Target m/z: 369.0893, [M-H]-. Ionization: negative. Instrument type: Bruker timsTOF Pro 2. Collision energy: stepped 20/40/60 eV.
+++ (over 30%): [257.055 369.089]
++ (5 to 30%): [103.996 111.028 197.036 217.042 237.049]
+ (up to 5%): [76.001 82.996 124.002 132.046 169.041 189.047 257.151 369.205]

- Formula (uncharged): C17H17F3N2O2S
- Elemental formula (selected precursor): C17H16F3N2O2S-
- Structural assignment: CCc1ccsc1C(=O)Nc1cc(C(=O)NCC(F)(F)F)ccc1C
